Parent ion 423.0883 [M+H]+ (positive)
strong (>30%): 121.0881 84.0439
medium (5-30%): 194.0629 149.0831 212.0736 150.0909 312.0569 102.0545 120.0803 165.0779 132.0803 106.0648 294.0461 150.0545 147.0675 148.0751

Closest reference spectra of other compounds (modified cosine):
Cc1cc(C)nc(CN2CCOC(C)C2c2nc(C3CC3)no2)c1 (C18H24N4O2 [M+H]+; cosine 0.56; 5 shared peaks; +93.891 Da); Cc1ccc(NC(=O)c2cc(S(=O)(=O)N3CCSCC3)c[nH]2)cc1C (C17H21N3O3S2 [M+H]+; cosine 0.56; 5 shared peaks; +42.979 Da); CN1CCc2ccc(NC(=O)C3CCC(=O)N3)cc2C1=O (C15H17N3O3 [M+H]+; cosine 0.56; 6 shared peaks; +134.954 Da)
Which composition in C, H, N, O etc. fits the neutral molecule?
C15H22N2O8S2
Which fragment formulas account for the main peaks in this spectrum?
212.0736 C10H14NO2S+; 194.0629 C10H12NOS+; 132.0803 C9H10N+; 102.0545 C4H8NO2+; 84.0439 C4H6NO+
How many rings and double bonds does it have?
6
Key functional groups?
carboxylic acid, aniline nitrogen, sulfonamide, benzene ring
Structure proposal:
Cc1ccc(S(=O)(=O)NC(CCC(=O)O)C(=O)O)c(C)c1N(C)S(C)(=O)=O
Instrument:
Orbitrap ID-X
Which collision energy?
stepped or merged NCE 20/30/60
